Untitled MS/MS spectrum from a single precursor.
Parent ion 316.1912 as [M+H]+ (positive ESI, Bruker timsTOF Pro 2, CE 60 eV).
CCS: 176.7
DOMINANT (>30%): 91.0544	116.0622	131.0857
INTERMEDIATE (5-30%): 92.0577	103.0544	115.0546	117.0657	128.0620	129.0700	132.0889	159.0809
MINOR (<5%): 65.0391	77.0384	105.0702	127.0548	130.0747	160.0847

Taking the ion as [M+H]+, the neutral mass is 316.1912 - 1.0073 = 315.1839 Da.
18 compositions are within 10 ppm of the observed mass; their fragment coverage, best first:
C19H25NO3 +1.5 ppm, 91%
C17H22FN5 -6.3 ppm, 84%
C13H26N5O2P +4.8 ppm, 75%
C12H22FN7O2 +6.4 ppm, 75%
C14H23F2N5O -10.0 ppm, 69%
Fragment-based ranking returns C19H25NO3; error = +1.5 ppm, RDBE = 8.
The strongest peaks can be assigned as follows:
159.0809 C11H11O+, loss of C8H15NO2
131.0857 C10H11+, loss of C9H15NO3
129.0700 C10H9+, loss of C9H17NO3
128.0620 C10H8+, loss of C9H18NO3
116.0622 C9H8+, loss of C10H18NO3
115.0546 C9H7+, loss of C10H19NO3
105.0702 C8H9+, loss of C11H17NO3
103.0544 C8H7+, loss of C11H19NO3
91.0544 C7H7+, loss of C12H19NO3; benzyl/tropylium
Assign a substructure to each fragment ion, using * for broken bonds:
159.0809 *C(=O)c1ccc(C)c2c1CCC2
131.0857 *c1ccc(C)c2c1CCC2
129.0700 *c1ccc(C)c2c1CCC2
116.0622 *c1ccc(*)c2c1CCC2
Confirmed: Cc1ccc(C(=O)NC2CC(O)C23CCOCC3)c2c1CCC2 (C19H25NO3).
